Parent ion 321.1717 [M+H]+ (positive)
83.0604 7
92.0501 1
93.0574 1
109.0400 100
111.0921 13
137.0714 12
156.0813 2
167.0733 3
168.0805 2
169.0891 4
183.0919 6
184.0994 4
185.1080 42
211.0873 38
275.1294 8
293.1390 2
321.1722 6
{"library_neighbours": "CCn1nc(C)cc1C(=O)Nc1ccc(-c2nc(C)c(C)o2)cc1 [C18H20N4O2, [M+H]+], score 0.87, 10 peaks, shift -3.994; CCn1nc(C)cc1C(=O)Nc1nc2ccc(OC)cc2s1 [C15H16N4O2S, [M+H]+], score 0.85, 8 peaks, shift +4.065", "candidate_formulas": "C19H20N4O (+2.2 ppm), C11H21F5N4O (+2.7 ppm), C8H22F2N6O5 (+7.7 ppm); 30 CHNOPSFCl formulas within 10 ppm", "formula": "C19H20N4O", "fragments": "211.0873 C13H11N2O+; 185.1080 C12H13N2+; 109.0400 C5H5N2O+", "groups": "amide; benzene ring; pyridine; pyrazole", "smiles": "CCn1nc(C)cc1C(=O)Nc1ccc(Cc2ccncc2)cc1", "name": "1-ethyl-3-methyl-N-{4-[(pyridin-4-yl)methyl]phenyl}-1H-pyrazole-5-carboxamide", "instrument": "Bruker timsTOF Pro 2", "collision_energy": "40 eV", "ccs": "197.5"}
